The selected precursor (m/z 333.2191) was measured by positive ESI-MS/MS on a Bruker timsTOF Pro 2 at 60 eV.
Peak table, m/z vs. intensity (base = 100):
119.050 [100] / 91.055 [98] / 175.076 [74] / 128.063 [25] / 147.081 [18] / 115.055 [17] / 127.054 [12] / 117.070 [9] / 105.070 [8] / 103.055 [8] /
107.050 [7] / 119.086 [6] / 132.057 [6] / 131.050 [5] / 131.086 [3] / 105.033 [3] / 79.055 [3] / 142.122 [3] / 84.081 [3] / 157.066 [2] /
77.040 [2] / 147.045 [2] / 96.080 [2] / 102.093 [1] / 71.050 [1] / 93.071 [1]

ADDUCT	[M+H]+
NEUTRAL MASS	332.2100
PRECURSOR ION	C19H29N2O3+
FRAGMENTS	175.076 C11H11O2+; 119.050 C8H7O+; 91.055 C7H7+
DIAGNOSTIC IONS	91.055 = benzyl/tropylium
FORMULA	C19H28N2O3
RDBE	7
GROUPS	amide; alcohol; tertiary amine; benzene ring; pyrrolidine
SMILES	CC1C(N(C)CCO)CCN1C(=O)c1cccc(C2CCOC2)c1
